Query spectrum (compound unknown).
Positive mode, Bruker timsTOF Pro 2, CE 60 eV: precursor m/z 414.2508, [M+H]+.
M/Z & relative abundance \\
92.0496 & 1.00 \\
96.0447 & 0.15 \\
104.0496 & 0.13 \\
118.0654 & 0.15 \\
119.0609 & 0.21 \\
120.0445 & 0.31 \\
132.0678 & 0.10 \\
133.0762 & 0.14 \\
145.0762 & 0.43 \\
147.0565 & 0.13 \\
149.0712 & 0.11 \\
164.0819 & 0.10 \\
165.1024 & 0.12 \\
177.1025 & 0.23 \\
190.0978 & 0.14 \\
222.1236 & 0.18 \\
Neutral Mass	413.2427
Precursor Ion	C22H32N5O3+
Fragments	222.1236 C11H16N3O2+; 177.1025 C10H13N2O+; 145.0762 C9H9N2+; 120.0445 C7H6NO+; 119.0609 C7H7N2+; 118.0654 C8H8N+; 96.0447 C5H6NO+; 92.0496 C6H6N+
Formula	C22H31N5O3
Rdbe	10
Groups	amide; lactam; methoxy; pyridine; pyrazole
Smiles	COCCn1cc(C2C(CNC(=O)c3cccc(C)n3)CC(=O)N2C(C)(C)C)cn1
